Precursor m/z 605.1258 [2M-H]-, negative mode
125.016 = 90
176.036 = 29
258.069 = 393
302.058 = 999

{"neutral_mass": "303.0662", "formula": "C16H14ClNO3", "smiles": "Cc1c(NC(=O)Cc2ccc(Cl)cc2)cccc1C(=O)O", "instrument": "Bruker timsTOF Pro 2", "collision_energy": "stepped 20/40/60 eV", "ccs": "233.9"}
